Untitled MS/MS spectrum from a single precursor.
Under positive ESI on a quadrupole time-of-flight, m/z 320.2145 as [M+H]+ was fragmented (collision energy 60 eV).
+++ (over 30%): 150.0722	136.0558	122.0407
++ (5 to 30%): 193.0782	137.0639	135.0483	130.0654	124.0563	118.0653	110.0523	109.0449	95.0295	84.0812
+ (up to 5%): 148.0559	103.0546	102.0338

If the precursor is [M+H]+, then M = 320.2145 - 1.0073 = 319.2072 Da.
Mass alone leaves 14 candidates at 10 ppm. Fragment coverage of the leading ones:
C18H26FN3O +3.9 ppm, 100%
C11H23F2N9 +8.7 ppm, 33%
C13H29N5O2S +9.5 ppm, 77%
C18H26FN3O explains m/z 95.0295 as C6H4F+, a fragment for which C13H29N5O2S has no subformula.
Final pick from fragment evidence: C18H26FN3O, at +3.9 ppm, RDBE 7.
So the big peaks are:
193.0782 C10H10FN2O+, loss of C8H17N
150.0722 C9H9FN+, loss of C9H18N2O
137.0639 C8H8FN+, loss of C10H19N2O
136.0558 C8H7FN+, loss of C10H20N2O
135.0483 C8H6FN+, loss of C10H21N2O
122.0407 C7H5FN+, loss of C11H22N2O
118.0653 C8H8N+, loss of C10H19FN2O
95.0295 C6H4F+, loss of C12H23N3O
84.0812 C5H10N+, loss of C13H17FN2O; tetrahydropyridinium (piperidine type)
Assign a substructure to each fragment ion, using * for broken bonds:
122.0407 *C(*)Nc1ccccc1F
95.0295 *c1ccccc1F
Verdict: N-[(1-ethylcyclopropyl)methyl]-4-[(2-fluorophenyl)amino]piperidine-1-carboxamide, formula C18H26FN3O, SMILES Fc1ccccc1NC1CCN(C(=O)NCC2(CC)CC2)CC1.
